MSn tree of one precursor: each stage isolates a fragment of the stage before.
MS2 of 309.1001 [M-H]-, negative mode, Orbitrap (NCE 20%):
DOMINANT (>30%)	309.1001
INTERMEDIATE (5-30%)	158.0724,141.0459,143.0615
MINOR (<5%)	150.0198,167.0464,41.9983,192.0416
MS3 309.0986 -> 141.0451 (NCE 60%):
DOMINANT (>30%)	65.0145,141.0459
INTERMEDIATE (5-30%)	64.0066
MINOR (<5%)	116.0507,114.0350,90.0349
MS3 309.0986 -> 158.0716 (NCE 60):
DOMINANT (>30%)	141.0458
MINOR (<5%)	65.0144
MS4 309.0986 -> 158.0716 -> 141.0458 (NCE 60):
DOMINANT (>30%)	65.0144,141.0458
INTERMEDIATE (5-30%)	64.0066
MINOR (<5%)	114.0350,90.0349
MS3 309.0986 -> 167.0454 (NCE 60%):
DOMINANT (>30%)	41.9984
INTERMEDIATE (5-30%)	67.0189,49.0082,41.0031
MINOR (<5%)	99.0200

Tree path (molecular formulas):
C16H13N4O3- -(C7H8N2O3)-> C9H5N2-
C16H13N4O3- -(C7H5NO3)-> C9H8N3- -(H3N)-> C9H5N2-
C16H13N4O3- -(C9H6N2)-> C7H7N2O3-
{"formula": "C16H14N4O3", "smiles": "O=C(CNC(=O)c1ccco1)NN=Cc1c[nH]c2ccccc12"}
